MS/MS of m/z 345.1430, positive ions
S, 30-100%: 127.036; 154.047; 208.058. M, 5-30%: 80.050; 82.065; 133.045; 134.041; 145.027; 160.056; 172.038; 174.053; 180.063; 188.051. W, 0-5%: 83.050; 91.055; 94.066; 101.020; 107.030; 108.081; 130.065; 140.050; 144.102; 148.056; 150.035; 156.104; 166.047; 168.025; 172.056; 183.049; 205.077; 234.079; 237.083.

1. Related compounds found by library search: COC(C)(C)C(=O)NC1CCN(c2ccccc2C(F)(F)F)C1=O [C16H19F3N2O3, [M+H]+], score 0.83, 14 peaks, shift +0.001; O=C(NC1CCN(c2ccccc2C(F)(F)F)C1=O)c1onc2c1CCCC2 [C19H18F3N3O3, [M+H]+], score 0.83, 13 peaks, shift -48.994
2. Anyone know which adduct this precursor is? [M+H]+
3. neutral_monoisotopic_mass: 344.1348
4. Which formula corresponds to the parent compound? C16H19F3N2O3
5. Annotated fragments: 174.053 C8H7F3N+, 172.038 C8H5F3N+, 154.047 C8H6F2N+, 127.036 C7H5F2+, 80.050 C5H6N+
6. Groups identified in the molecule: lactam, alcohol, tertiary amine, benzene ring, pyrrolidine, trifluoromethyl
7. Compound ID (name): (2S,4S)-4-hydroxy-2-(hydroxymethyl)-1'-[2-(trifluoromethyl)phenyl]-[1,3'-bipyrrolidin]-2'-one
8. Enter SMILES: O=C1C(N2CC(O)CC2CO)CCN1c1ccccc1C(F)(F)F
9. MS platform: Bruker timsTOF Pro 2
10. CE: 60 eV
11. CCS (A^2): 171.4
